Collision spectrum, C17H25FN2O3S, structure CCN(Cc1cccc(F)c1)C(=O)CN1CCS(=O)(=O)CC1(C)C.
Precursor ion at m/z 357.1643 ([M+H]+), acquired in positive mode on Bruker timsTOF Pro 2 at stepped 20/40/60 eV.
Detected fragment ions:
• 96.081 — 11
• 104.017 — 9
• 109.045 — 26
• 110.097 — 10
• 120.012 — 7
• 154.103 — 18
• 176.075 — 87
• 357.165 — 100
